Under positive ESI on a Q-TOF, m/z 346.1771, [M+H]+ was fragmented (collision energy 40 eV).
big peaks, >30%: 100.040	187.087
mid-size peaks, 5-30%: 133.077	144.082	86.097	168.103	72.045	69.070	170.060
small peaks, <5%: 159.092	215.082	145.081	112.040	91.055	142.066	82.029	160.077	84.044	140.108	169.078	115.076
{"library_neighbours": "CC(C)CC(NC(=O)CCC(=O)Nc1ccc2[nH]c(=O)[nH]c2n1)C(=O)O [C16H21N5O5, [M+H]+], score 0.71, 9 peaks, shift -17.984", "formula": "C18H23N3O4", "smiles": "Cc1ccc(-c2noc(CCC(=O)NC(C(=O)O)C(C)(C)C)n2)cc1"}
